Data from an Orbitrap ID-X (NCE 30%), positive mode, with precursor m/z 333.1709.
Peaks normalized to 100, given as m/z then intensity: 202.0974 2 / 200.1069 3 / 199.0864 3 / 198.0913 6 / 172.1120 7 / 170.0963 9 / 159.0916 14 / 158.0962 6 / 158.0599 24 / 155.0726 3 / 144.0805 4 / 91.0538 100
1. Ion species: [M+H]+
2. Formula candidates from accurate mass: C20H20N4O (-0.3 ppm), C9H25FN6O4S (-1.7 ppm), C13H26F2O7 (-3.1 ppm); 23 CHNOPSFCl formulas within 5 ppm
3. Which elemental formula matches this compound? C20H20N4O
4. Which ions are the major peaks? 91.0538 C7H7+
5. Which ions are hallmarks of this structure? 91.0538 = benzyl/tropylium
6. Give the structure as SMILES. Cc1ccc(-n2nnc(C(=O)NCc3ccccc3)c2C2CC2)cc1
